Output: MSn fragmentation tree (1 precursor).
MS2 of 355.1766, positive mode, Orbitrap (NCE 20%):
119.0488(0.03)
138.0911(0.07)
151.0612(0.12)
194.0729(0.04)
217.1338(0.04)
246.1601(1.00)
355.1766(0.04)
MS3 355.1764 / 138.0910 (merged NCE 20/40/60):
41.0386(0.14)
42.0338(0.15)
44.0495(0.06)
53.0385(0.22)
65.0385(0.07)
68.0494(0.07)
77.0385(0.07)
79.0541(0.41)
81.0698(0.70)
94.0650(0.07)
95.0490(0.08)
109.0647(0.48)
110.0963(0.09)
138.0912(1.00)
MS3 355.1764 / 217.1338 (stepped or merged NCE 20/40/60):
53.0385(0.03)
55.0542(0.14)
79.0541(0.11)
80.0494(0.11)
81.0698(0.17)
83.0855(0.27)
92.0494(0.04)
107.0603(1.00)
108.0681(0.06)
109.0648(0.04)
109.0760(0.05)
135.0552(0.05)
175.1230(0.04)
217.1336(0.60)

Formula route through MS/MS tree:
C19H23N4O3+, minus C11H11N3O2 gives C8H12NO+
C19H23N4O3+, minus C6H6N2O2 gives C13H17N2O+
What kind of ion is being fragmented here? [M+H]+
Q: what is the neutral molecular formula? C19H22N4O3
SMILES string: Cc1oncc1C(=O)Nc1ccc(NC(=O)C2CC23CCNCC3)cc1
